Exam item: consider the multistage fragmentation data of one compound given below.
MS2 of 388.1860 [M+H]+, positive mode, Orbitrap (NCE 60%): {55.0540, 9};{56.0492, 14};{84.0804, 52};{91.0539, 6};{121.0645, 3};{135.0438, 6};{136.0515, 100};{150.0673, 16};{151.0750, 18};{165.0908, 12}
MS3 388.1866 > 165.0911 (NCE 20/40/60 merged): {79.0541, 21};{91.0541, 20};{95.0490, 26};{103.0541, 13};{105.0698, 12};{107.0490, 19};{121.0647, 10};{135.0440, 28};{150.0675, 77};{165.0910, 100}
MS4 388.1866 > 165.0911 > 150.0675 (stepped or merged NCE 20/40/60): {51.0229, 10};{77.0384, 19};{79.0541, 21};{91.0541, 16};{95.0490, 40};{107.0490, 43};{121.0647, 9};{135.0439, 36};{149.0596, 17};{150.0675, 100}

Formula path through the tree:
C20H26N3O5+ -(C10H13N3O3)-> C10H13O2+ -(CH3)-> C9H10O2+
{"formula": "C20H25N3O5", "smiles": "COc1cccc(CCC(=O)N2CCC(n3cc(C(=O)O)cn3)CC2)c1OC"}
